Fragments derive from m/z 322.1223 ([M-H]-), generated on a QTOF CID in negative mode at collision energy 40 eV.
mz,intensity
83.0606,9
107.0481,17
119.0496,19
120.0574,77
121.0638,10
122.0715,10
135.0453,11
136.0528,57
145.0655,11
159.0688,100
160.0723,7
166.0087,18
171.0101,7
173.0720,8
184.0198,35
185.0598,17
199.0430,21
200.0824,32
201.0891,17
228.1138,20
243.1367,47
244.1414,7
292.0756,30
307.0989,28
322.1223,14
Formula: C15H21N3O3S
Smiles: COc1ccc(S(=O)(=O)Nc2ccnn2C(C)C)c(C)c1C
